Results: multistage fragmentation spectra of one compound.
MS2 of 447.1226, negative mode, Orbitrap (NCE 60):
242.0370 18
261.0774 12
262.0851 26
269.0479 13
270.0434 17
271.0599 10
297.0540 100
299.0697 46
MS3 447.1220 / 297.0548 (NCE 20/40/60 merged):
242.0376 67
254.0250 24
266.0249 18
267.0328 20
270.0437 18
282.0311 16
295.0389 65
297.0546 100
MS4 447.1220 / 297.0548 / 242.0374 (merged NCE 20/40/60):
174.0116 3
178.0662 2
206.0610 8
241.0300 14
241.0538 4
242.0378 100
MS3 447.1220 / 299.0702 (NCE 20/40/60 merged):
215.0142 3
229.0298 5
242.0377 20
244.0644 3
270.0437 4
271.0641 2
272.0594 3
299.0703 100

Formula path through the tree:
C24H20ClN4O3-, minus C9H10O2 gives C15H10ClN4O-
C24H20ClN4O3-, minus C9H8O2 gives C15H12ClN4O-
- Adduct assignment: [M-H]-
- Based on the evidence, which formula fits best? C24H21ClN4O3
- SMILES: N1(C(=O)Cc2ccccc2OC)CCc2c(nc3cc(-c4ccccc4Cl)[nH]n3c2=O)C1
